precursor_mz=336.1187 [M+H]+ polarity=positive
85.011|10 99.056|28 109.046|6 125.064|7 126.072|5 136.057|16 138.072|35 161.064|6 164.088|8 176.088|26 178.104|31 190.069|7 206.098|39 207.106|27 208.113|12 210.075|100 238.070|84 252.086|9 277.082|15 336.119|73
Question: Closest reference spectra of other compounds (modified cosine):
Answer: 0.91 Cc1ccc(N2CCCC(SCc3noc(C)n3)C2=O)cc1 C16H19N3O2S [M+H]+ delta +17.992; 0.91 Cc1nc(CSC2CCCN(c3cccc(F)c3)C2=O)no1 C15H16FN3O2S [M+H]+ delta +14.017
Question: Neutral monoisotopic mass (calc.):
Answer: 335.1104
Question: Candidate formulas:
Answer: C10H24Cl2FN5S (+0.2 ppm), C16H18FN3O2S (+3.1 ppm), C9H21ClF2N5O2P (+7.4 ppm), C10H19Cl2N9 (-7.8 ppm), C14H18N5O3P (-9.9 ppm); 69 CHNOPSFCl formulas within 10 ppm
Question: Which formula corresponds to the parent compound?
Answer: C16H18FN3O2S
Question: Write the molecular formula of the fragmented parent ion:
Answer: C16H19FN3O2S+
Question: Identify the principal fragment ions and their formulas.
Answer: 238.070 C12H13FNOS+, 210.075 C11H13FNS+, 206.098 C12H13FNO+
Question: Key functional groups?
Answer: lactam; thioether; benzene ring; aryl fluoride
Question: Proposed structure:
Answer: Cc1ccc(F)c(N2CCCC(SCc3noc(C)n3)C2=O)c1
Question: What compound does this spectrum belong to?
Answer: 1-(2-fluoro-5-methylphenyl)-3-{[(5-methyl-1,2,4-oxadiazol-3-yl)methyl]sulfanyl}piperidin-2-one
Question: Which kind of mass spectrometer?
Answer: Bruker timsTOF Pro 2
Question: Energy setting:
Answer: stepped 20/40/60 eV
Question: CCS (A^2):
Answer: 174.4
